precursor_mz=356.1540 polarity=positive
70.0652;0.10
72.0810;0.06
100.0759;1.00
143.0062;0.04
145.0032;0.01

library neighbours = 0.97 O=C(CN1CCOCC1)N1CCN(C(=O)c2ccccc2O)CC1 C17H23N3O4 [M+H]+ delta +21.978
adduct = [M+H]+
formula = C17H23ClFN3O2
precursor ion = C17H24ClFN3O2+
fragments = 100.0759 C5H10NO+; 72.0810 C4H10N+; 70.0652 C4H8N+
diagnostic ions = 100.0759 = methylene-morpholinium
groups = amide, tertiary amine, benzene ring, piperazine, morpholine, aryl fluoride, aryl chloride
smiles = O=C(CN1CCOCC1)N1CCN(Cc2ccc(F)cc2Cl)CC1
instrument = Bruker timsTOF Pro 2
collision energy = 60 eV
ccs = 190.2
